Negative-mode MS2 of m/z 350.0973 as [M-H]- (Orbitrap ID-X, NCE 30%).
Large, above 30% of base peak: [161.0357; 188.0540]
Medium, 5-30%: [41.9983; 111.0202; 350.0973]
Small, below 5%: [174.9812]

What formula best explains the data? C19H17N3O2S. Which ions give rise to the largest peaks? 188.0540 C11H10NS-; 161.0357 C8H5N2O2-; 41.9983 CNO-. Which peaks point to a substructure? 41.9983 = cyanate. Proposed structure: n1(-c2sc3c(c2C(=O)Nc2cccc(C(N)=O)c2)CCC3)cccc1.
